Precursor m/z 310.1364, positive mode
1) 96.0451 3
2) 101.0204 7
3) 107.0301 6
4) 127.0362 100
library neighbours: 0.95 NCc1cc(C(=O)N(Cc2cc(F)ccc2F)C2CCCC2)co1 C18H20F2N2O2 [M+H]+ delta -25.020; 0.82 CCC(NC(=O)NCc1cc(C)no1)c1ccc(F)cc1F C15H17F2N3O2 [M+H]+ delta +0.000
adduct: [M+H]+
formula: C15H17F2N3O2
fragments: 127.0362 C7H5F2+
smiles: CCC(NC(=O)NCc1cc(C)no1)c1cc(F)ccc1F
instrument: Bruker timsTOF Pro 2
collision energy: 60 eV
ccs: 168.7
